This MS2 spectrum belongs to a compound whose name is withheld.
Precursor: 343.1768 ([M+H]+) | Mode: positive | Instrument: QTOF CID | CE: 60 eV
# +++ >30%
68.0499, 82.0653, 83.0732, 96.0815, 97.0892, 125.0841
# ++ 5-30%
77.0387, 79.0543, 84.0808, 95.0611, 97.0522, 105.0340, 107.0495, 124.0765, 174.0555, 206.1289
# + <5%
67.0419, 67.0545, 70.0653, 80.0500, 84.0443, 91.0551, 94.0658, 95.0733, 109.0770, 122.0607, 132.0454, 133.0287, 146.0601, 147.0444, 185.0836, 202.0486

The [M+H]+ assignment implies a neutral mass of 343.1768 - 1.0073 = 342.1695 Da.
Formula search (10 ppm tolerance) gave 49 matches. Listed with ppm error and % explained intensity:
C18H22N4O3 +1.0 ppm, 100%
C13H23ClN8O +3.5 ppm, 100%
C12H23N8O2P +4.0 ppm, 100%
Candidate C18H22N4O3 preferred (+1.0 ppm, RDBE 10); candidates such as C13H23ClN8O achieve the same coverage only with more heteroatom kinds.
Reading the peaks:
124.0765 C7H10NO+, loss of C11H13N3O2
97.0892 C6H11N+, loss of C12H12N3O3
96.0815 C6H10N+, loss of C12H13N3O3
84.0808 C5H10N+, loss of C13H13N3O3
83.0732 C5H9N+, loss of C13H14N3O3
82.0653 C5H8N+, loss of C13H15N3O3
68.0499 C4H6N+, loss of C14H17N3O3
Formula C18H22N4O3 - structure Cc1cnn(CC2CCCN2C(=O)COc2cccc(C(N)=O)c2)c1.
